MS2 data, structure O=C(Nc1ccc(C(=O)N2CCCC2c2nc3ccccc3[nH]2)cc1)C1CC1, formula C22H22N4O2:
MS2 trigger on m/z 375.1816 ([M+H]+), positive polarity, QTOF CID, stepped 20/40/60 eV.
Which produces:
intense [> 30 %]:
120.045 [C7H6NO+] 188.071 [C11H10NO2+] 375.182 [C22H23N4O2+]
moderate [5–30 %]:
92.050 [C6H6N+] 121.029 171.092 [C11H11N2+]
faint [≤ 5 %]:
119.061 [C7H7N2+] 156.068 [C10H8N2+]
